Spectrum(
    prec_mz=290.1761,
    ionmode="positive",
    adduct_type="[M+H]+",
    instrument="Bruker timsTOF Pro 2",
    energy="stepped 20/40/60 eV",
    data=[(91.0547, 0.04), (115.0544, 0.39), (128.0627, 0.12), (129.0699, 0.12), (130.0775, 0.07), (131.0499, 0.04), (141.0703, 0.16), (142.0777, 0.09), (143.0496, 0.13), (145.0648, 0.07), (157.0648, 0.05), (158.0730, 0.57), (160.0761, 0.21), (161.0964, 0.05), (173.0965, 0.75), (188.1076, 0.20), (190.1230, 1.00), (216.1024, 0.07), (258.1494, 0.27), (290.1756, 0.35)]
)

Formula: C17H23NO3
Smiles: COc1ccc2c(c1)C1(CC1)CN(C(=O)CC(C)OC)C2
Name: 3-methoxy-1-{6'-methoxy-2',3'-dihydro-1'H-spiro[cyclopropane-1,4'-isoquinolin]-2'-yl}butan-1-one
